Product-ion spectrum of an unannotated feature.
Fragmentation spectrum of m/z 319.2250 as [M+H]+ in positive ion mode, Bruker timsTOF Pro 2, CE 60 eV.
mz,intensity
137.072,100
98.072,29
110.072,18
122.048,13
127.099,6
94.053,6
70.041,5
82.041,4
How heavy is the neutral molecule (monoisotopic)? 318.2168
Q: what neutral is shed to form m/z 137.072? C9H18N4
What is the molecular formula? C16H26N6O
Candidate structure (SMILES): CCn1cnnc1CNC(=O)c1cc(C(C)C)n(C(C)(C)C)n1
